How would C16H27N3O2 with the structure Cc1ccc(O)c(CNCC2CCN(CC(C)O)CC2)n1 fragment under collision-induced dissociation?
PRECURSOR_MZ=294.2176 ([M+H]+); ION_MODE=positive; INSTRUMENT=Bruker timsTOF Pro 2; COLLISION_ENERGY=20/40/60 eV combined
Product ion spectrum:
strong (>30%): 156.139 [C9H18NO+]
medium (5-30%): 94.065 [C6H8N+] 98.097 [C6H12N+] 122.060 [C7H8NO+] 173.165 [C9H21N2O+] 294.218 [C16H28N3O2+]
